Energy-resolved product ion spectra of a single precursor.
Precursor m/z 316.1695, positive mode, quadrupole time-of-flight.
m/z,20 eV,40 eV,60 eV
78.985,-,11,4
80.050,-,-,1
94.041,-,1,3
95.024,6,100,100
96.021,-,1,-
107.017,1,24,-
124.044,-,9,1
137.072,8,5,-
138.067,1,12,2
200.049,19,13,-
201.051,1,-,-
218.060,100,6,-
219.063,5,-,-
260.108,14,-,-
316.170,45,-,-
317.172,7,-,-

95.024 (C4H3N2O+) becomes the base peak at high energy, while 218.060 (C7H12N3O3S+) holds that role at low energy.
Precursor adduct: [M+H]+. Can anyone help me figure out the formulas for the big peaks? 260.108 C10H18N3O3S+, 218.060 C7H12N3O3S+, 200.049 C7H10N3O2S+, 107.017 C3H7O2S+, 95.024 C4H3N2O+, 78.985 CH3O2S+. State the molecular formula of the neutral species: C14H25N3O3S. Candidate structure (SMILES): CC(C)n1nccc1C(=O)N(CCS(C)(=O)=O)C(C)(C)C.
